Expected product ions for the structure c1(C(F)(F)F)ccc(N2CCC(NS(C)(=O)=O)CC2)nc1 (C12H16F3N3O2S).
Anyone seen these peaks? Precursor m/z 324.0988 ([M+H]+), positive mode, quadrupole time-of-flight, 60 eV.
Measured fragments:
major [over 30%]	175.0486 [C7H6F3N2+]; 146.0221 [C6H3F3N+]
moderate [5 to 30%]	213.0640 [C10H8F3N2+]; 201.0641 [C9H8F3N2+]; 200.0577; 187.0486 [C8H6F3N2+]; 181.0575 [C9H7F2N2+]; 148.0375 [C6H5F3N+]; 132.0688; 131.0611; 126.0158
minor [up to 5%]	227.0800 [C11H10F3N2+]; 199.0486 [C9H6F3N2+]; 173.0330 [C7H4F3N2+]; 163.0480 [C6H6F3N2+]; 128.0312
